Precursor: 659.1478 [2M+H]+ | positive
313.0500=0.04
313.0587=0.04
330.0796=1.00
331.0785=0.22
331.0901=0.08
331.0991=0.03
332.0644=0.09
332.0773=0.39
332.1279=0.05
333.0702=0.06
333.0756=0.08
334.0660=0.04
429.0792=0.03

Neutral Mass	329.0698
Formula	C14H17Cl2N3O2
Instrument	Bruker timsTOF Pro 2
Collision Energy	20 eV
Ccs	233.6
